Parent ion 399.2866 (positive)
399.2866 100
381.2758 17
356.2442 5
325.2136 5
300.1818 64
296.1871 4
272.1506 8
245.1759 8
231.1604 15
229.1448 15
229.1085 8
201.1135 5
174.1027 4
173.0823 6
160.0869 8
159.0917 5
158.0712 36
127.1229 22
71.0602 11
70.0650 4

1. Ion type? [M+H]+
2. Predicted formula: C22H34N6O
3. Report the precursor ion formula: C22H35N6O+
4. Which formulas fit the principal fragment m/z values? 381.2758 C22H33N6+; 300.1818 C16H22N5O+; 231.1604 C13H19N4+; 229.1448 C13H17N4+; 229.1085 C12H13N4O+; 160.0869 C9H10N3+; 158.0712 C9H8N3+; 127.1229 C7H15N2+
5. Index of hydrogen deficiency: 9
6. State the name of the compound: N,N-DIETHYL-5,7-DIMETHYL-2-[4-(2-METHYLPROPYL)PIPERAZINE-1-CARBONYL]PYRIDO[2,3-D]PYRIMIDIN-4-AMINE
7. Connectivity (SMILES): CCN(CC)c1nc(C(=O)N2CCN(CC(C)C)CC2)nc2nc(C)cc(C)c12
8. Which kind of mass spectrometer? Orbitrap ID-X
9. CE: merged NCE 20/45/60
